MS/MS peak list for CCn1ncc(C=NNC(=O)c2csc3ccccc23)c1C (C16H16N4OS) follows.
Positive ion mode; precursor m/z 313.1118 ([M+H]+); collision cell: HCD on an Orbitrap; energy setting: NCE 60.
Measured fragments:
mz,intensity
54.0336,90
79.0413,106
81.0444,136
83.0600,109
108.0553,749
111.0914,156
119.0602,112
133.0105,153
135.0260,178
136.0867,224
161.0054,999
